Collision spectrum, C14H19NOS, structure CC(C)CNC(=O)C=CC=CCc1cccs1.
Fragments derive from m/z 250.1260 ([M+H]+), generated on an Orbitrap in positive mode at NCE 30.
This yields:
m/z 149.0417: 1000; m/z 97.0104: 672; m/z 115.0539: 603; m/z 57.0696: 587; m/z 67.0539: 361; m/z 250.1262: 319; m/z 110.0598: 279; m/z 177.0369: 179; m/z 166.1226: 144; m/z 111.0260: 115; m/z 135.0261: 115; m/z 151.0574: 95
